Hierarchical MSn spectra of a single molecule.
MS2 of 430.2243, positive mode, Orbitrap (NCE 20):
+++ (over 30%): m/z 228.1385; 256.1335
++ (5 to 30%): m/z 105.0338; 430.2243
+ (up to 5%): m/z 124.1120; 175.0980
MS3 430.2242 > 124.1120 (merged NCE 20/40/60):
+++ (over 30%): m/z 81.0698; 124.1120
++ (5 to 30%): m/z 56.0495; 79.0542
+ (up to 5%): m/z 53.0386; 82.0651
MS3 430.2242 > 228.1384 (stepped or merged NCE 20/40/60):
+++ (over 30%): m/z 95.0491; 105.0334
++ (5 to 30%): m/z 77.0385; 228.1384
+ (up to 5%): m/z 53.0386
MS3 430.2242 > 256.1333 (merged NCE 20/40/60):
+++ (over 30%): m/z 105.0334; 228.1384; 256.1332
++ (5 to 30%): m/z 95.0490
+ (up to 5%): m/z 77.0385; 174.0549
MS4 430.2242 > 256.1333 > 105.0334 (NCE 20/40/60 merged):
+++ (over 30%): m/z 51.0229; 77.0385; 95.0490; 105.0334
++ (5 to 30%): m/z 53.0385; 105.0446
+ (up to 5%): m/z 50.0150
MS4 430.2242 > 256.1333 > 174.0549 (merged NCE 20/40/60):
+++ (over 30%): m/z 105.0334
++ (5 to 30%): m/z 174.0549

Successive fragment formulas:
C25H28N5O2+ -(C17H14N4O2)-> C8H14N+
C25H28N5O2+ -(C10H10N4O)-> C15H18NO+
C25H28N5O2+ -(C9H10N4)-> C16H18NO2+ -(C9H13NO)-> C7H5O+
C25H28N5O2+ -(C9H10N4)-> C16H18NO2+ -(C6H10)-> C10H8NO2+
{"adduct": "[M+H]+", "formula": "C25H27N5O2", "smiles": "Cn1cnnc1-c1cccc(NC(=O)C2CC3CCCCC3N2C(=O)c2ccccc2)c1"}
